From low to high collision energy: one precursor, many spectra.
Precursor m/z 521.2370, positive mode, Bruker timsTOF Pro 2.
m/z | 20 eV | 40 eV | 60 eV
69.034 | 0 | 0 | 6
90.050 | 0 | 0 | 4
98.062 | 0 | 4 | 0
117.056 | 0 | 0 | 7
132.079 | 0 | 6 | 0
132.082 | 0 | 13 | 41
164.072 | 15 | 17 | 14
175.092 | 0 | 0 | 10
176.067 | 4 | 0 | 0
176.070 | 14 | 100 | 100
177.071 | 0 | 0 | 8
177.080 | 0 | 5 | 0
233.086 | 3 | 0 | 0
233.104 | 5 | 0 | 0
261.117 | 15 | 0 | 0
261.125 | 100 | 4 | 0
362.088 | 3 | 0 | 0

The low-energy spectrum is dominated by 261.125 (C14H17N2O3+), the high-energy spectrum by 176.070 (C10H10NO2+).
{"adduct": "[2M+H]+", "fragments": "261.125 C14H17N2O3+; 176.070 C10H10NO2+; 164.072 C9H10NO2+; 132.082 C9H10N+", "formula": "C14H16N2O3", "smiles": "O=C(NCc1ccc(N2CCOC2=O)cc1)C1CC1", "name": "N-{[4-(2-oxo-1,3-oxazolidin-3-yl)phenyl]methyl}cyclopropanecarboxamide"}
